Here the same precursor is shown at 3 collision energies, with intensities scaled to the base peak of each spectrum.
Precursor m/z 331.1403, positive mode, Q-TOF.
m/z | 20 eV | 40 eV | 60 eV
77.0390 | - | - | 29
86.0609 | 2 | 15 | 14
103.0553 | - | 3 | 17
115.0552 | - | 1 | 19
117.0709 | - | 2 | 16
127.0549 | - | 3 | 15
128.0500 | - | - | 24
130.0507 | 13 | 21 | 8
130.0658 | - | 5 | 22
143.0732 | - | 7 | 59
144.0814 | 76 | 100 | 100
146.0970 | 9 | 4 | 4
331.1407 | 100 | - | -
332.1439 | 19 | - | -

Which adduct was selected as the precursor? [M+H]+. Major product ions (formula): 130.0507 C5H8NO3+, 86.0609 C4H8NO+, 77.0390 C6H5+. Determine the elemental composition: C16H18N4O4. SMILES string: Cc1c(CC(=O)N2CCOC(C(=O)O)C2)nnn1-c1ccccc1.
